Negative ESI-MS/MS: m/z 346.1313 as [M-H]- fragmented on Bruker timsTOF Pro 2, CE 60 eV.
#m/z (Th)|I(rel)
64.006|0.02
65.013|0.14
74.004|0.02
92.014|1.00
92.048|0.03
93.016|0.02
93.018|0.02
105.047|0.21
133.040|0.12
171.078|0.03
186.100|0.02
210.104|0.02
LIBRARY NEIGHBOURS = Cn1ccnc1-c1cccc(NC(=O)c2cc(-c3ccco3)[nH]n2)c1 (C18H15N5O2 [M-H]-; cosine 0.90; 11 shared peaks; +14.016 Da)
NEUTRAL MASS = 347.1382
CANDIDATE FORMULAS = C19H17N5O2 (+1.0 ppm), C9H26N5O5PS (-1.9 ppm), C13H19F2N5O4 (-5.6 ppm); 63 CHNOPSFCl formulas within 10 ppm
FORMULA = C19H17N5O2
PRECURSOR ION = C19H16N5O2-
FRAGMENTS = 133.040 C7H5N2O-, 105.047 C6H5N2-, 65.013 C3HN2-
SMILES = Cc1cc(C)n(-c2ccc(NC(=O)c3cc(-c4ccco4)[nH]n3)cc2)n1
NAME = N-[4-(3,5-dimethyl-1H-pyrazol-1-yl)phenyl]-5-(furan-2-yl)-1H-pyrazole-3-carboxamide
